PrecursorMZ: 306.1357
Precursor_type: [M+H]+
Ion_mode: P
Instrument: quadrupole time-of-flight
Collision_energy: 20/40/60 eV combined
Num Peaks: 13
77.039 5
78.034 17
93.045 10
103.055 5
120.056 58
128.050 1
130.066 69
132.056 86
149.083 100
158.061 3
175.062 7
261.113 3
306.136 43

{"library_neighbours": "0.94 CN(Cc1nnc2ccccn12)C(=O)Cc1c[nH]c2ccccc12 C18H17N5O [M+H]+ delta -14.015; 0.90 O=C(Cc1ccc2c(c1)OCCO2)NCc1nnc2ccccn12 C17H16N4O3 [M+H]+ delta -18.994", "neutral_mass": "305.1277", "formula": "C17H15N5O", "rdbe": "13", "groups": "amide; benzene ring; pyridine; indole", "smiles": "c1ccc2c(CC(=O)NCc3nnc4ccccn34)c[nH]c2c1"}
